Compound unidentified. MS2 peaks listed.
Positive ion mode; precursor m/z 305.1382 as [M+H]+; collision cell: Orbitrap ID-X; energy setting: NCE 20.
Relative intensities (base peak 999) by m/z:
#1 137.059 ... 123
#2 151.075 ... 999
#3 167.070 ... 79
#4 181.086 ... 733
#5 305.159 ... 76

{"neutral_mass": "304.1311", "precursor_ion": "C17H21O5+", "fragments": "181.086 C10H13O3+, 167.070 C9H11O3+, 151.075 C9H11O2+, 137.059 C8H9O2+", "formula": "C17H20O5", "rdbe": "8", "groups": "phenol, methoxy, benzene ring", "smiles": "COc1cc(CCc2cc(OC)c(O)c(OC)c2)ccc1O", "name": "Dendrophenol"}
